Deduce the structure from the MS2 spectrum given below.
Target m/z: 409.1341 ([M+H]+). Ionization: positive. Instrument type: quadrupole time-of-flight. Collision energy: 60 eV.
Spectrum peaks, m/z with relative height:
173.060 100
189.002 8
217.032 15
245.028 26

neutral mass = 408.1256
precursor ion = C21H21N4O3S+
formula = C21H20N4O3S
rdbe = 14
groups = amide; aniline nitrogen; benzene ring; piperazine; thiophene; pyrimidine
smiles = O=C(c1ccc(-c2ccc3c(c2)OCCO3)s1)N1CCN(c2ncccn2)CC1
